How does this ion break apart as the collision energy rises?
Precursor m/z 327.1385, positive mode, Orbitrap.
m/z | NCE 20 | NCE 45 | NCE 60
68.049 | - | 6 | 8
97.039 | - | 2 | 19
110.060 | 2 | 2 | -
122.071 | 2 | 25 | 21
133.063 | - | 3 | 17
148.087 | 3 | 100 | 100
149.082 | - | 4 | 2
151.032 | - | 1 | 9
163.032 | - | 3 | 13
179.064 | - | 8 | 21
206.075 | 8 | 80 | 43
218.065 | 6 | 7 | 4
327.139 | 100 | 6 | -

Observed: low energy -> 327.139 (C16H19N6S+) base peak; high energy -> 148.087 (C8H10N3+) base peak.
Q: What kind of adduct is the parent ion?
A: [M+H]+
Q: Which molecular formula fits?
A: C16H18N6S
Q: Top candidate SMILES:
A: CCc1nc(N2CCN(c3ncccn3)CC2)c2ccsc2n1
